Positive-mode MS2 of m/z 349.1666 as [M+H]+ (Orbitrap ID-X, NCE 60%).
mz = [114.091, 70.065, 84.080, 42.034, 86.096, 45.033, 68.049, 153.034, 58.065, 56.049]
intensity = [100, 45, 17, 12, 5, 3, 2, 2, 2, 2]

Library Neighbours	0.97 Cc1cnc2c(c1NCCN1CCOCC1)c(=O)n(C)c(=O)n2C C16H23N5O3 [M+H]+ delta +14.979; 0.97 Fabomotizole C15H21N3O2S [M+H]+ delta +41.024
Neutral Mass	348.1598
Formula	C17H21FN4O3
Fragments	114.091 C6H12NO+, 86.096 C5H12N+, 84.080 C5H10N+, 70.065 C4H8N+, 42.034 C2H4N+
Smiles	COc1ccc(F)cc1C(=O)Nc1cnn(CCN2CCOCC2)c1
